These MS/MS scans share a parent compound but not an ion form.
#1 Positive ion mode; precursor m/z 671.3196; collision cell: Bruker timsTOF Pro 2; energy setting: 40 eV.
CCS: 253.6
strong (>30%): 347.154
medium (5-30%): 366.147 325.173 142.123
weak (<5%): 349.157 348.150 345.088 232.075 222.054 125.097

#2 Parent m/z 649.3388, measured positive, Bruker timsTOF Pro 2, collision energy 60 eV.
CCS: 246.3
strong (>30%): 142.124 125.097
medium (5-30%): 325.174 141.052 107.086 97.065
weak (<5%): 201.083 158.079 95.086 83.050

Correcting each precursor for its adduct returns 324.1652 from 671.3196 as [2M+Na]+, 324.1658 from 649.3388 as [2M+H]+.
Question: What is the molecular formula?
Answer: C17H22F2N2O2
Question: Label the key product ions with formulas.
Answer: from the [2M+Na]+ precursor, 347.154 C17H22F2N2NaO2+; 142.123 C8H16NO+
Question: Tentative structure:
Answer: C12CCOC1C(C)(C)C2NC(=O)NCCc1cccc(F)c1F
